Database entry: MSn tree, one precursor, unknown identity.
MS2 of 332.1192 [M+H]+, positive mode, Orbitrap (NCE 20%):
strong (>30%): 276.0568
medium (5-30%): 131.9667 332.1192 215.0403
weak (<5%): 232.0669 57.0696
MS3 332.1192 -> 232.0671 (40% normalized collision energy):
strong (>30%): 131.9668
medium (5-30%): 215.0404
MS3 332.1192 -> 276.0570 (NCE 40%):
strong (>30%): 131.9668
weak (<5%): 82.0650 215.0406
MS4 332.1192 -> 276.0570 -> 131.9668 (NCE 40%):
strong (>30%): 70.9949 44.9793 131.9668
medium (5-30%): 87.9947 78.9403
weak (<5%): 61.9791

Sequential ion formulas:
C14H23ClN3O2S+ -(C5H8O2)-> C9H15ClN3S+
C14H23ClN3O2S+ -(C4H8)-> C10H15ClN3O2S+ -(C6H12N2O2)-> C4H3ClNS+
Give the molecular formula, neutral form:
C14H22ClN3O2S
Tentative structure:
CC(C)(C)OC(=O)NC1CCN(Cc2cnc(Cl)s2)CC1
